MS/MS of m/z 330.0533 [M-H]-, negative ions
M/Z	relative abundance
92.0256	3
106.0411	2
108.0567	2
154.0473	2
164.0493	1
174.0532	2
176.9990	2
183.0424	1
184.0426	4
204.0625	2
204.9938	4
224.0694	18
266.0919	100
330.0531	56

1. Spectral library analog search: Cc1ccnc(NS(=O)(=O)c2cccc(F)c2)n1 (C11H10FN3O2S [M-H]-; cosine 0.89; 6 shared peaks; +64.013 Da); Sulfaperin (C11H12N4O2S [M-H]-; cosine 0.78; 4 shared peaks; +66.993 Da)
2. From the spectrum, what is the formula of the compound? C13H12F3N3O2S
3. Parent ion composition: C13H11F3N3O2S-
4. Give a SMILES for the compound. Cc1ccnc(NS(=O)(=O)c2ccc(C(F)(F)F)cc2C)n1
5. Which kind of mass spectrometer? Bruker timsTOF Pro 2
6. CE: 20/40/60 eV combined
7. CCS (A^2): 166.4
